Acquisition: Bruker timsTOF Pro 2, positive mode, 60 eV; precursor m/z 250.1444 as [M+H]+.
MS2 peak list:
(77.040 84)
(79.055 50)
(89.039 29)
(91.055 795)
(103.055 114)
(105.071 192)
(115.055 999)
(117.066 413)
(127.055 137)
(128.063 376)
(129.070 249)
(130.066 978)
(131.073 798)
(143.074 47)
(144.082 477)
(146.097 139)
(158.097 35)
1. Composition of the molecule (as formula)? C14H19NO3
2. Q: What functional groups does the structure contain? carboxylic acid, tertiary amine, benzene ring, morpholine
3. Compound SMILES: CC(C(=O)O)N1CCOC(C)(c2ccccc2)C1
